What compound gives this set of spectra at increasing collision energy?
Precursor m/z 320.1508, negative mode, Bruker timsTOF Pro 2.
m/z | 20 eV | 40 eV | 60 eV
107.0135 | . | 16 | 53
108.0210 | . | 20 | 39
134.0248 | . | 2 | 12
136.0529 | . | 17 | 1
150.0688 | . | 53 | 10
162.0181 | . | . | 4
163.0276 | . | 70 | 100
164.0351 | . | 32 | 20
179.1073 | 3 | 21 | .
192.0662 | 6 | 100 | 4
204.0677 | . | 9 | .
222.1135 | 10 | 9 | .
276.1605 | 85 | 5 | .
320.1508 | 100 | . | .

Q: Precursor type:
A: [M-H]-
Q: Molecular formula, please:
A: C17H23NO5
Q: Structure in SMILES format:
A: CCCOc1ccc(C(=O)N2CCC(C(=O)O)C2)cc1OCC
